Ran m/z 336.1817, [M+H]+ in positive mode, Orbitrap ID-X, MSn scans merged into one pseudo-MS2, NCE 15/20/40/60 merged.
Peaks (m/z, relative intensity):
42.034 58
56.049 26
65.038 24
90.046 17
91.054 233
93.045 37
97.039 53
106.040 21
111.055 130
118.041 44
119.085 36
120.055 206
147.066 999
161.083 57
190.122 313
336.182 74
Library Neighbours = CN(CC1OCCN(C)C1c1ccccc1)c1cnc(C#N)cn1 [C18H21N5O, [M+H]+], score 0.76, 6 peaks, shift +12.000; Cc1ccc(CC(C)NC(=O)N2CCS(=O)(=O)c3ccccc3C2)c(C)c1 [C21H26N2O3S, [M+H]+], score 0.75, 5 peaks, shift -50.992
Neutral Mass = 335.1746
Formula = C19H21N5O
Diagnostic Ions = 91.054 = benzyl/tropylium
Smiles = CCC(C(=O)NCCn1ccnc1-c1ncccn1)c1ccccc1
